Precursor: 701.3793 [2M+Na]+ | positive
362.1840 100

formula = C20H25N3O2
fragments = 362.1840 C20H25N3NaO2+
instrument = Bruker timsTOF Pro 2
collision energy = 60 eV
ccs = 268.5
